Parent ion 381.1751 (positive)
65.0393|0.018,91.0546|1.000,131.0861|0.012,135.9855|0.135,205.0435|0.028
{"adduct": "[M+H]+", "candidate_formulas": "C21H24N4OS (+1.9 ppm), C19H29N2O2PS (-2.4 ppm), C14H26F5N2O2P (+6.9 ppm), C14H29N4O4PS (+8.2 ppm); 86 CHNOPSFCl formulas within 10 ppm", "formula": "C21H24N4OS", "fragments": "135.9855 C6H2NOS+; 91.0546 C7H7+", "smiles": "c1c(C#N)csc1C(=O)N1CCN(C2CCN(Cc3ccccc3)C2)CC1", "instrument": "Bruker timsTOF Pro 2", "collision_energy": "60 eV", "ccs": "204.1"}
